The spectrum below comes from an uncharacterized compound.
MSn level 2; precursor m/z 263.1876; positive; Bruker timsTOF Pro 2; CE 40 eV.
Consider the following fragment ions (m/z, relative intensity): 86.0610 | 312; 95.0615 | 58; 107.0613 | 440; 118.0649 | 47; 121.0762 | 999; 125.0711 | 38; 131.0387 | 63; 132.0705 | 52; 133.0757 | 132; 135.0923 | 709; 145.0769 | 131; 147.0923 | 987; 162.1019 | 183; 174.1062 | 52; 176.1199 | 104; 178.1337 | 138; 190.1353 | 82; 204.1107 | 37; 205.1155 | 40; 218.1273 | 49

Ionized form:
[M+H]+
The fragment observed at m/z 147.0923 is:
C9H11N2+
What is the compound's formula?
C14H22N4O
How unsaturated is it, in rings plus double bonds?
6
Structure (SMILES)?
CN(C)CC(=O)N1CCCN(c2ccccn2)CC1
